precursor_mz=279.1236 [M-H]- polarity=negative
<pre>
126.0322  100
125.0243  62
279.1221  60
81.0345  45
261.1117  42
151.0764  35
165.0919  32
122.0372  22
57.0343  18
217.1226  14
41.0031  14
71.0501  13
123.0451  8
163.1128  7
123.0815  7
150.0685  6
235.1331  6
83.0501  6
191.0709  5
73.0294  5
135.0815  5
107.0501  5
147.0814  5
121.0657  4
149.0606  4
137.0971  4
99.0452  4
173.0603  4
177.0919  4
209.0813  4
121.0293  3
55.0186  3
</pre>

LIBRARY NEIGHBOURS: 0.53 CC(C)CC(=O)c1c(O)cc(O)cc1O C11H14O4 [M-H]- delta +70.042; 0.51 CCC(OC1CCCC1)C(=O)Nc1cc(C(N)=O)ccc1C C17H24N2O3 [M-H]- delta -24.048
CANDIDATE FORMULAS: C13H22F2O2S (+0.1 ppm), C15H20O5 (-0.7 ppm), C9H21N4O4P (+3.0 ppm), C12H21FO6 (-4.8 ppm), C8H17FN6O4 (+4.8 ppm); 12 CHNOPSFCl formulas within 5 ppm
FORMULA: C15H20O5
NEUTRAL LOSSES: H2O (water) to 261.1117, CO2 (carbon dioxide) to 235.1331
CLASS: Lipids and lipid-like molecules > Prenol lipids > Terpene lactones
NP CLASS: Terpenoids; Sesquiterpenoids
GROUPS: lactone; alcohol; epoxide
SMILES: CC1=C2CC3OC3(C)CCC3OC3(C)CC2(O)OC1=O
INSTRUMENT: Orbitrap ID-X, MSn scans merged into one pseudo-MS2
COLLISION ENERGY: stepped or merged NCE 15/20/40/60
